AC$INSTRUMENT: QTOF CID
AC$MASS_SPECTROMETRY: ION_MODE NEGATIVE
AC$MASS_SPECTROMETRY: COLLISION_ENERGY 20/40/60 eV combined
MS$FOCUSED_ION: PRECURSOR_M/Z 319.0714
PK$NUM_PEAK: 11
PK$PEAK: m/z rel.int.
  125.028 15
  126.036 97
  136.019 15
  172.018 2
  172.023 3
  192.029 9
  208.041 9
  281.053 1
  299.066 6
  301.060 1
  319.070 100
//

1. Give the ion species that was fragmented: [M-H]-
2. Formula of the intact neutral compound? C13H12F4N2O3
3. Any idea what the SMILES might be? O=C(Nc1cc(F)ccc1O)C1CC(=O)N(CC(F)(F)F)C1
